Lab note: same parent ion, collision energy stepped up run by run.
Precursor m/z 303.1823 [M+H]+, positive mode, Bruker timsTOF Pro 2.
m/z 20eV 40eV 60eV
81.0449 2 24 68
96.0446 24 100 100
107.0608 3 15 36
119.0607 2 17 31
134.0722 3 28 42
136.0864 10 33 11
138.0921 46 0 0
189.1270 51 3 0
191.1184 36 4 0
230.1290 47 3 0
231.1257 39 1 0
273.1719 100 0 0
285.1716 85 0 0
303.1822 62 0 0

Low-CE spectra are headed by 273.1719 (C15H21N4O+); high-CE spectra are headed by 96.0446 (C5H6NO+).
- Note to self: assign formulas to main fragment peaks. 285.1716 C16H21N4O+, 273.1719 C15H21N4O+, 231.1257 C12H15N4O+, 230.1290 C13H16N3O+, 191.1184 C11H15N2O+, 138.0921 C8H12NO+, 136.0864 C7H10N3+, 134.0722 C7H8N3+
- Neutral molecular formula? C16H22N4O2
- Inferred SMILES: Cc1cnc(CNC2CCOC2c2ccnn2CC2CC2)o1
